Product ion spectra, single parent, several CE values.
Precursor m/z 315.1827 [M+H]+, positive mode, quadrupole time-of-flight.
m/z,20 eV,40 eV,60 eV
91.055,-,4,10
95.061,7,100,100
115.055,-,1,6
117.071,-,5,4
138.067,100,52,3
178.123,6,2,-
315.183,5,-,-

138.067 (C6H8N3O+) is most intense at low collision energy but is overtaken by 95.061 (C5H7N2+) at high collision energy.
Question: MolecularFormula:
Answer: C17H22N4O2
Question: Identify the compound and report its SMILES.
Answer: Cn1ccnc1CNC(=O)N1CCOC(Cc2ccccc2)C1
